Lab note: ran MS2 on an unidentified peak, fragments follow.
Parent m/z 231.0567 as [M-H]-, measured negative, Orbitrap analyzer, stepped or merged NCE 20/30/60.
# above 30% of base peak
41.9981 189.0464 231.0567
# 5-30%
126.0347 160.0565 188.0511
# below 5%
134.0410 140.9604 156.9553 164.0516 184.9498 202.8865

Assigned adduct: [M-H]-. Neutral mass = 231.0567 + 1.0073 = 232.0640 Da.
Exam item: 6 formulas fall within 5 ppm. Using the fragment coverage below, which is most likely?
C15H8N2O +1.4 ppm, 42%
C7H9F5N2O +2.0 ppm, 36%
C12H9FN2O2 -3.6 ppm, 92%
C7H12N4O3S +4.2 ppm, 62%
With C12H9FN2O2, the peak at m/z 160.0565 becomes C10H7FN-; with C7H12N4O3S it stays unassigned.
Formula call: C12H9FN2O2 | -3.6 ppm | RDBE 9
Explained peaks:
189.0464 C10H6FN2O-, loss of C2H2O
188.0511 C11H7FNO-, loss of isocyanic acid (CHNO)
160.0565 C10H7FN-, loss of C2HNO2
126.0347 C9H4N-, loss of C3H4FNO2
41.9981 CNO-, loss of C11H8FNO; cyanate
Structural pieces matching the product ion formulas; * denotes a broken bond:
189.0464 *NC(=O)C(*)c1c[nH]c2ccc(F)cc12
160.0565 *CC(*)c1c[nH]c2ccc(F)cc12
The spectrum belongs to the C12H9FN2O2 compound O=C1NC(=O)CC1c1c[nH]c2ccc(F)cc12.
